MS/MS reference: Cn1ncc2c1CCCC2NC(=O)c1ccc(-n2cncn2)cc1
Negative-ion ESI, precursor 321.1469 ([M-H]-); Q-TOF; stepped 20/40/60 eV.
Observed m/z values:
mass/charge	Intensity	Ion
68.025	13	C2H2N3-
143.048	9
144.056	72	C8H6N3-
187.062	84	C9H7N4O-
321.147	100	C17H17N6O-
